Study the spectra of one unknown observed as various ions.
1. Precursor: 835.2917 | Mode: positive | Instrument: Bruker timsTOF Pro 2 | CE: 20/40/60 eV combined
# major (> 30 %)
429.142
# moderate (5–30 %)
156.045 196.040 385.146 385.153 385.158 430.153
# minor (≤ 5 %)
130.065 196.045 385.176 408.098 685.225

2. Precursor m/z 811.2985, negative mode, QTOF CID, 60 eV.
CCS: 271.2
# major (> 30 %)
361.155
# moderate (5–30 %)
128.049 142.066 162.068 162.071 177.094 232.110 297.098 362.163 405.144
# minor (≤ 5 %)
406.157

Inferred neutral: 406.1512 from 835.2917 as [2M+Na]+; 406.1529 from 811.2985 as [2M-H]-
{"formula": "C23H22N2O5", "fragments": "from the [2M-H]- precursor, 361.155 C22H21N2O3-, 177.094 C11H13O2-, 142.066 C10H8N-, 128.049 C9H6N-", "smiles": "COc1cc2c(cc1OC)C(CC(=O)O)N(C(=O)c1cccc3cccnc13)CC2"}
